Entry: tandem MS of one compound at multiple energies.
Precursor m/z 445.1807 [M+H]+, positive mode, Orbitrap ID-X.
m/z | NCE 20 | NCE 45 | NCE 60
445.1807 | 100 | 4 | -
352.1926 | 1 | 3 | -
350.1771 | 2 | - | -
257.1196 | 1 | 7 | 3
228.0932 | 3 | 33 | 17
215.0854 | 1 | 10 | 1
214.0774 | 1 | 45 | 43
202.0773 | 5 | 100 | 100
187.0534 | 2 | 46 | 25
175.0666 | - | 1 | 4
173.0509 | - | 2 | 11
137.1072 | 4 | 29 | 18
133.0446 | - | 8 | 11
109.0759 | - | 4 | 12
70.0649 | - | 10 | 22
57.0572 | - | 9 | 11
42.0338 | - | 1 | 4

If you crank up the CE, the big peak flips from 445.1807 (C21H26FN6O2S+) to 202.0773 (C11H9FN3+).
1. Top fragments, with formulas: 228.0932 C13H11FN3+, 214.0774 C12H9FN3+, 202.0773 C11H9FN3+, 187.0534 C7H11N2O2S+, 173.0509 C10H6FN2+, 109.0759 C6H9N2+, 70.0649 C4H8N+, 57.0572 C3H7N+
2. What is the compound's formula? C21H25FN6O2S
3. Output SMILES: c1cc(-c2ccc(F)cc2)nnc1N1CC(N(C)S(=O)(=O)c2c(C)nn(CC)c2C)C1
